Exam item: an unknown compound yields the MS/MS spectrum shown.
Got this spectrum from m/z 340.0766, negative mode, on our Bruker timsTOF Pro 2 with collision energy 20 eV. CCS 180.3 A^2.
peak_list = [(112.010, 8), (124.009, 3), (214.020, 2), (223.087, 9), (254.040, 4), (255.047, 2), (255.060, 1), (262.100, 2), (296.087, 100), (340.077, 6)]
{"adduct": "[M-H]-", "formula": "C17H15N3O3S", "groups": "carboxylic acid, amide, benzene ring, indole, thiazole", "smiles": "c12ccccc1n(CC=C)cc2C(=O)NCc1nc(C(=O)O)cs1", "name": "2-({[1-(prop-2-en-1-yl)-1H-indol-3-yl]formamido}methyl)-1,3-thiazole-4-carboxylic acid"}
